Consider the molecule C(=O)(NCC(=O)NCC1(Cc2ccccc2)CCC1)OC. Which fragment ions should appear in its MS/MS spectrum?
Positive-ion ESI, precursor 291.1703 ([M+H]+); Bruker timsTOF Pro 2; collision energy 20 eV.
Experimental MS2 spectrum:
<peaks>
291.1712; 61 = C16H23N2O3+
259.1445; 22 = C15H19N2O2+
176.1439; 86 = C12H18N+
159.1173; 44 = C12H15+
133.0611; 15 = C4H9N2O3+
117.0702; 11 = C9H9+
116.0349; 60 = C4H6NO3+
101.0351; 10 = C3H5N2O2+
91.0546; 100 = C7H7+
88.0393; 58 = C3H6NO2+
81.0699; 26 = C6H9+
67.0541; 4 = C5H7+
</peaks>
Collision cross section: 165.7
